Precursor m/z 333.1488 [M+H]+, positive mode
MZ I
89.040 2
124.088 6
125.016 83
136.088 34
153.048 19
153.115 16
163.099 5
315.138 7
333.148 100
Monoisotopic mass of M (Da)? 332.1404. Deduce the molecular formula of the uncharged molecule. C17H21ClN4O. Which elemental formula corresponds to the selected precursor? C17H22ClN4O+. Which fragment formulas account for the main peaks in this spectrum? 315.138 C17H20ClN4+; 153.115 C7H13N4+; 153.048 C9H10Cl+; 125.016 C7H6Cl+; 124.088 C6H10N3+. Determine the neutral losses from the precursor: H2O (water) to 315.138. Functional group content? amide; benzene ring; aryl chloride. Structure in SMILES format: CC(C)(C(=O)NCCc1nncn1C1CC1)c1ccccc1Cl. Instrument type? Bruker timsTOF Pro 2. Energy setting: 20/40/60 eV combined. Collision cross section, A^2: 176.1.
